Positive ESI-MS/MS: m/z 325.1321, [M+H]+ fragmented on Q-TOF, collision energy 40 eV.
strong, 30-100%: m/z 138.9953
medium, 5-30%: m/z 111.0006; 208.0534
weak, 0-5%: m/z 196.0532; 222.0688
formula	C16H21ClN2O3
smiles	CCC(C(=O)O)N1CCCN(C(=O)c2ccccc2Cl)CC1
